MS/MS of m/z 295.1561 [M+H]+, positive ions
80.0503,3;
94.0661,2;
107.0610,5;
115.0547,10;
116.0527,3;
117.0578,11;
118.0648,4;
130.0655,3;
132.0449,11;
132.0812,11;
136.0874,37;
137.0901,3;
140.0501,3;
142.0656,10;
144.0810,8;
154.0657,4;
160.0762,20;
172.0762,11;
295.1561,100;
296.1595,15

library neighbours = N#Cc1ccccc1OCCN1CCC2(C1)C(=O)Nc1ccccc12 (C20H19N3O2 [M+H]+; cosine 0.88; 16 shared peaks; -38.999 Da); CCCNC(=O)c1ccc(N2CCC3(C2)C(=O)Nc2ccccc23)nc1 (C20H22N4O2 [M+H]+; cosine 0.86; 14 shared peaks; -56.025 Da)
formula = C17H18N4O
fragments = 172.0762 C11H10NO+; 160.0762 C10H10NO+; 136.0874 C7H10N3+; 132.0449 C8H6NO+; 117.0578 C8H7N+
groups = lactam, benzene ring, pyrrolidine, pyrimidine
smiles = Cc1cnc(N2CCC3(C2)C(=O)Nc2ccccc23)nc1C
instrument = Bruker timsTOF Pro 2
collision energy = stepped 20/40/60 eV
ccs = 171.5
